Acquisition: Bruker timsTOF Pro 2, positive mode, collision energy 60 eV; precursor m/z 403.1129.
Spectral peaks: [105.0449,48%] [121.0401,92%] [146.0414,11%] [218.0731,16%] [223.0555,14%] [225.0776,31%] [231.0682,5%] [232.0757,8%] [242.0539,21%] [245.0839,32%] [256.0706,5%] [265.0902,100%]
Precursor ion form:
[M+H]+
Determine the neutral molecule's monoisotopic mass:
402.1052
Identify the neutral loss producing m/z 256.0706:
C7H5N3O
Which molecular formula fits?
C18H13F3N6O2
Structural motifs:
amide, nitrile, pyridine, pyrrolidine, trifluoromethyl
Best-matching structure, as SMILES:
N#Cc1ccc(C(=O)N2CCC(c3nc(-c4cccnc4)no3)(C(F)(F)F)C2)[nH]1
